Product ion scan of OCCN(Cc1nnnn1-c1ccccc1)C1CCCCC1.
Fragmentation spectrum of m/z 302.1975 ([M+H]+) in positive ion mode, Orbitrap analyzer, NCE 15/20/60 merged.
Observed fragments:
strong (>30%): 74.0599 [C3H8NO+] 156.1384 [C9H18NO+]
medium (5-30%): 55.0542 [C4H7+] 56.0494 [C3H6N+] 83.0855 [C6H11+]
